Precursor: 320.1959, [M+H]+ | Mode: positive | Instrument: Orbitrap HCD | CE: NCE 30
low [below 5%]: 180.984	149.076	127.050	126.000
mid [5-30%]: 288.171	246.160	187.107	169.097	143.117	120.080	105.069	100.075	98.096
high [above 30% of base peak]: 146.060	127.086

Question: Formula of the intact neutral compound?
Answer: C17H25N3O3
Question: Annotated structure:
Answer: COCc1ccccc1CNC(=O)N1CCCN(C(C)=O)CC1
